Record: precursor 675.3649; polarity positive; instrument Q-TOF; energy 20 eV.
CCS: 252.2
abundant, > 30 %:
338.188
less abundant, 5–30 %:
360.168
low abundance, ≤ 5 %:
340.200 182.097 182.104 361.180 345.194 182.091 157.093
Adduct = [2M+H]+
Neutral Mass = 337.1790
Formula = C20H23N3O2
Smiles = CC(NC(=O)CCN1CCCC1=O)c1ccc(-c2cccnc2)cc1
